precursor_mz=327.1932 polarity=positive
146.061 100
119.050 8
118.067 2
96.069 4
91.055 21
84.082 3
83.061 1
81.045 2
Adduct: [M+H]+
Neutral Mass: 326.1855
Formula: C17H22N6O
Fragments: 146.061 C9H8NO+, 119.050 C8H7O+, 96.069 C5H8N2+, 91.055 C7H7+
Groups: methoxy; tertiary amine; nitrile; benzene ring; pyrrolidine
Smiles: COc1ccc(CN2CC(N(C)C)C(n3ccnn3)C2)cc1C#N
Instrument: Bruker timsTOF Pro 2
Collision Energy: 40 eV
Ccs: 184.3
